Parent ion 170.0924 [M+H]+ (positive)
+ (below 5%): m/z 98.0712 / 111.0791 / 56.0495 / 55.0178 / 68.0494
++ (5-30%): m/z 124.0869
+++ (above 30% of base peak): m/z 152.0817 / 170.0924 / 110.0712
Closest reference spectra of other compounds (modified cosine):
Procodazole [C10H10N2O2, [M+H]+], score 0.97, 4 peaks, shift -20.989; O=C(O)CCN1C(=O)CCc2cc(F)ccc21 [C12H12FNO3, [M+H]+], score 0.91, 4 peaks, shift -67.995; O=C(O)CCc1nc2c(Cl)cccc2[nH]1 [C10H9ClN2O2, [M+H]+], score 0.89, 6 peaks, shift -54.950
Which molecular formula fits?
C7H11N3O2
Which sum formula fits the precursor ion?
C7H12N3O2+
Output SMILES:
C(CC(=O)O)c1nnc(C)n1C
MS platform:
Orbitrap ID-X
CE:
30% (normalized)
